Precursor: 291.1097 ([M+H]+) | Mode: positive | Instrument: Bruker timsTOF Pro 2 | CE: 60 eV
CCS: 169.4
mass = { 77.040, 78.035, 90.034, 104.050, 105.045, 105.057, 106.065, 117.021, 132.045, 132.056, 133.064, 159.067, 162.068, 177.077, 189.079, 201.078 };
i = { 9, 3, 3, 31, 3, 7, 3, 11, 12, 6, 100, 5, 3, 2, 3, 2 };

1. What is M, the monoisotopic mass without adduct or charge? 290.1015
2. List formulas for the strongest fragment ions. 159.067 C8H7N4+, 132.056 C7H6N3+, 77.040 C6H5+
3. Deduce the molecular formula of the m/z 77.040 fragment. C6H5+
4. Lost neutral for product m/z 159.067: C5H8O4
5. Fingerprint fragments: 77.040 = phenyl
6. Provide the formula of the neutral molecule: C13H14N4O4
7. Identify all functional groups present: carboxylic acid, amide, benzene ring
8. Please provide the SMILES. Cn1nnc2cc(C(=O)NC3CCOC3C(=O)O)ccc21
